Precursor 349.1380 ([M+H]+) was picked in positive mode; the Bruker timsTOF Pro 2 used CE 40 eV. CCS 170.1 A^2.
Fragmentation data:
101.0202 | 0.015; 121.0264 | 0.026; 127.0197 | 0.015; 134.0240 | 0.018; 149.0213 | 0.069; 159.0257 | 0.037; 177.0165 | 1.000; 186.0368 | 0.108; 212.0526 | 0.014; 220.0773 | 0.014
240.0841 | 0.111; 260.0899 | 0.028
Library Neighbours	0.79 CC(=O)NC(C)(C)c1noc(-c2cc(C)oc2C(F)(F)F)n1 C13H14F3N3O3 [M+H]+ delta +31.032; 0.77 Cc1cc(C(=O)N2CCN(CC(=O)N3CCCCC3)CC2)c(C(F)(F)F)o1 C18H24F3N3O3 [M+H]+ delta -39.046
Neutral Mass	348.1297
Formula	C15H19F3N2O4
Fragments	177.0165 C7H4F3O2+, 159.0257 C7H5F2O2+, 149.0213 C6H4F3O+
Rdbe	6
Groups	amide, carbamate, piperidine, furan, trifluoromethyl
Name	1-[5-methyl-2-(trifluoromethyl)furan-3-carbonyl]piperidin-3-yl N,N-dimethylcarbamate
Smiles	Cc1cc(C(=O)N2CCCC(OC(=O)N(C)C)C2)c(C(F)(F)F)o1
